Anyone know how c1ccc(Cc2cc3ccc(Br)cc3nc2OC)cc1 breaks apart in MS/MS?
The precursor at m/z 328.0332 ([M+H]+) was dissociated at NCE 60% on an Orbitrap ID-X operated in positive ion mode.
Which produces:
141.057;0.99 <C10H7N+>
216.081;0.18 <C16H10N+>
217.089;1.00 <C16H11N+>
219.975;0.25 <C10H7BrN+>
237.986;0.53 <C10H9BrNO+>
294.999;0.15 <C16H10BrN+>
296.007;0.19 <C16H11BrN+>
312.001;0.22 <C16H11BrNO+>
